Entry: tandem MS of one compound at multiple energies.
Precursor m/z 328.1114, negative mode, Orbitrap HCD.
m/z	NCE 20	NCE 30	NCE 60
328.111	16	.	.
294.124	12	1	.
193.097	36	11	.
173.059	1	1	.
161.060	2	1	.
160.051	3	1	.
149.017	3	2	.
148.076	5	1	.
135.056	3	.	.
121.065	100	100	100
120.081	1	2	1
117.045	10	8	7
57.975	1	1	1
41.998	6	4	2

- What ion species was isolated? [M-H]-
- What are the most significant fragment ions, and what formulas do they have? 193.097 C10H13N2O2-, 121.065 C8H9O-
- what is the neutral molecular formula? C17H19N3O2S
- Enter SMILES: Cc1ccc(C)c(OCC(=O)NNC(=S)Nc2ccccc2)c1
